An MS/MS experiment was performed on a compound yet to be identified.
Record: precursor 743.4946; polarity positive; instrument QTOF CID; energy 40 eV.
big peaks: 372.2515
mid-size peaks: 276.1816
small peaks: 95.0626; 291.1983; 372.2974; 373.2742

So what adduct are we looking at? [2M+H]+
Formula, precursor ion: C38H59N14O2+
MS2 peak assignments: 372.2515 C19H30N7O+; 276.1816 C14H22N5O+
Which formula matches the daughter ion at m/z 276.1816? C14H22N5O+
Q: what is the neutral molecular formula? C19H29N7O
What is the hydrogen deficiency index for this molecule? 9
Detected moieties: amide; primary amine; pyrrolidine; pyrazole; pyrimidine
Can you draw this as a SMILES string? Cc1nc(C(=O)N(Cc2cnn(C)c2)C(C)C)nc(N2CCC(N)C2)c1C
